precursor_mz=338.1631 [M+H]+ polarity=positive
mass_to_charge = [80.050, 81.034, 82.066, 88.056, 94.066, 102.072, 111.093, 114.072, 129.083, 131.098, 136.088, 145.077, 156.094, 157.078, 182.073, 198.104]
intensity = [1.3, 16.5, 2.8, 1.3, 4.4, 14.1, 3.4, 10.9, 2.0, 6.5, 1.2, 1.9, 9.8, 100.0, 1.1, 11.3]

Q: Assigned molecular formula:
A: C15H20FN5O3
Q: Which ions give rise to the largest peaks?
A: 198.104 C9H13FN3O+, 157.078 C7H10FN2O+, 156.094 C7H11FN3+, 114.072 C6H9FN+, 102.072 C5H9FN+
Q: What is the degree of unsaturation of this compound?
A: 8
Q: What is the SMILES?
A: Cc1nc(CN2CC(F)CC2CNC(=O)NCc2ccco2)no1
Q: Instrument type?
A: Bruker timsTOF Pro 2
Q: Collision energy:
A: 40 eV
Q: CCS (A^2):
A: 176.5
